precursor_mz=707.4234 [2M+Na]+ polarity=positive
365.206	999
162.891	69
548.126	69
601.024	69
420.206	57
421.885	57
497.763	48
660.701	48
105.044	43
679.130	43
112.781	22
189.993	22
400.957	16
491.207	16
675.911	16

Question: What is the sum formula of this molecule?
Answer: C18H26N6O
Question: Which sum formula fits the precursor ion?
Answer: C36H52N12NaO2+
Question: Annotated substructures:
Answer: amide, secondary amine, pyrazole, pyrimidine
Question: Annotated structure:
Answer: Cc1cc(C)nc(-n2cc(C(=O)N3CCCNCC3)c(C(C)C)n2)n1
Question: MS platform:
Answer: Bruker timsTOF Pro 2
Question: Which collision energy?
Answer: 60 eV
Question: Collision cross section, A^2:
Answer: 206.1
